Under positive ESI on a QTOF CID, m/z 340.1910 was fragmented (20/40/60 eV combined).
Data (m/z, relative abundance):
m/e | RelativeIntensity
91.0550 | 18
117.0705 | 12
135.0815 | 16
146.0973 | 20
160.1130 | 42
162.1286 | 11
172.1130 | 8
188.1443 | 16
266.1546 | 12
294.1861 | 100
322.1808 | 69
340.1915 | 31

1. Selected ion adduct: [M+H]+
2. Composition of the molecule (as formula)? C21H25NO3
3. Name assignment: 2-[3-(hydroxymethyl)phenoxy]-1-(4-phenylpiperidin-1-yl)propan-1-one
4. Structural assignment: CC(Oc1cccc(CO)c1)C(=O)N1CCC(c2ccccc2)CC1
